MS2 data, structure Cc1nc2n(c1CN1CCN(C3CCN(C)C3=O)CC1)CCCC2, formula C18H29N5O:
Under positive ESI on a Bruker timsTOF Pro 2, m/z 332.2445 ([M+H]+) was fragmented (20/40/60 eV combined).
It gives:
mass_to_charge = [149.108, 332.245, 137.108, 98.084, 121.076, 196.145, 95.061]
intensity = [1.00, 0.26, 0.21, 0.08, 0.03, 0.03, 0.03]
CCS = 257.7
